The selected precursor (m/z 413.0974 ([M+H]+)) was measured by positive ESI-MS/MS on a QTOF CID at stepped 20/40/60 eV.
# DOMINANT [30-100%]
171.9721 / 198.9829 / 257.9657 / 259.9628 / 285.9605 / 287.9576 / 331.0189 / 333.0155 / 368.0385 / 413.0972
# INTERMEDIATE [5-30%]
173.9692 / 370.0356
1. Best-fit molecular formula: C18H22Cl2N4OS
2. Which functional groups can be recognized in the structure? amide; thioether; benzene ring; aryl chloride
3. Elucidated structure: CCNC(=O)CSc1nnc(-c2ccc(Cl)cc2Cl)n1C1CCCCC1
